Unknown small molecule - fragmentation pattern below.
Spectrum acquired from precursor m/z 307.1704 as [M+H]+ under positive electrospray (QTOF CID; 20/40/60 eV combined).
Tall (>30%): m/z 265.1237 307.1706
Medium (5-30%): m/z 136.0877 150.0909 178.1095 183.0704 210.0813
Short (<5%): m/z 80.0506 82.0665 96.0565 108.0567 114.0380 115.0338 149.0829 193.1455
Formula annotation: C14H22N6S. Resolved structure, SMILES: CCc1nsc(N2CCC(c3nncn3C(C)C)CC2)n1.
